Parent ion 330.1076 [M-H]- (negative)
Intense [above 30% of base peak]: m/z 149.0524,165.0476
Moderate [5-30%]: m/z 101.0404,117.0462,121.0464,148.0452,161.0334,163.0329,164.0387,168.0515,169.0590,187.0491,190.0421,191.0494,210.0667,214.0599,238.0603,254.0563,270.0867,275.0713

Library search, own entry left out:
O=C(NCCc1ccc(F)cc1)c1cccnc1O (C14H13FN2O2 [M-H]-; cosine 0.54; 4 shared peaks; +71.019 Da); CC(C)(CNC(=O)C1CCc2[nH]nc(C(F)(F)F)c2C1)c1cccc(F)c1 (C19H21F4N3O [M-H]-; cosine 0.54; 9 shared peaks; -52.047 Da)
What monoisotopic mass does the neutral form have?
331.1144
So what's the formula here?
C14H16F3N3O3
Top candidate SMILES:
COC(=O)C1(NC(=O)C2CCc3[nH]nc(C(F)(F)F)c3C2)CC1
Which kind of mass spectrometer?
Bruker timsTOF Pro 2
Which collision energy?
40 eV
Collision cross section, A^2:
167.4
